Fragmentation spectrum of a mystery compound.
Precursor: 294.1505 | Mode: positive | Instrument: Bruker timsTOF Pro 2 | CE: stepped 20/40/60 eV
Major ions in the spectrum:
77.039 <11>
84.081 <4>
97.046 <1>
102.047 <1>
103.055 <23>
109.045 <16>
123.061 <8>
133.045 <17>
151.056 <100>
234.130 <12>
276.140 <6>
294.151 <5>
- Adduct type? [M+H]+
- Neutral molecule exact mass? 293.1427
- What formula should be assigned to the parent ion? C16H21FNO3+
- Base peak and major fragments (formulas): 276.140 C16H19FNO2+; 234.130 C14H17FNO+; 151.056 C9H8FO+; 133.045 C9H6F+; 123.061 C8H8F+; 109.045 C7H6F+; 103.055 C8H7+; 84.081 C5H10N+
- Identify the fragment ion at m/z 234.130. C14H17FNO+
- Annotated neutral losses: H2O (water) to 276.140, C2H4O2 (acetic acid) to 234.130
- Indicative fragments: 109.045 = fluorobenzyl, 84.081 = tetrahydropyridinium (piperidine type)
- So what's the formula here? C16H20FNO3
- RDBE: 7
- Functional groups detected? carboxylic acid, amide, benzene ring, piperidine, aryl fluoride
- Chemical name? 2-[1-(2-ethyl-5-fluorobenzoyl)piperidin-2-yl]acetic acid
- Structure, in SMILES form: c1c(F)ccc(CC)c1C(=O)N1CCCCC1CC(=O)O
